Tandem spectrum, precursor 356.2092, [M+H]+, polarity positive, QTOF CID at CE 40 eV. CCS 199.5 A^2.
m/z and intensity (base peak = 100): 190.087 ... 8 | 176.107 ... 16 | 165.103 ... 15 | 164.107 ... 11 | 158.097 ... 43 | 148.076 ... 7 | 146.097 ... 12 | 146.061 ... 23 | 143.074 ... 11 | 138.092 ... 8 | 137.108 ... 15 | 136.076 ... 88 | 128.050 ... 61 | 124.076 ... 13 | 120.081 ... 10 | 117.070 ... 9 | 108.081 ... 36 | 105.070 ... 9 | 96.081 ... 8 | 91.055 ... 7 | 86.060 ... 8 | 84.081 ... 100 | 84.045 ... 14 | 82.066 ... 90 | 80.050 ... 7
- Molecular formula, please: C19H25N5O2
- Detected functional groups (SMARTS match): amide, secondary amine, benzene ring, piperidine, morpholine
- Elucidated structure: Cc1c(C(=O)N2CCOC(c3ccccc3)C2)nnn1C1CCNCC1
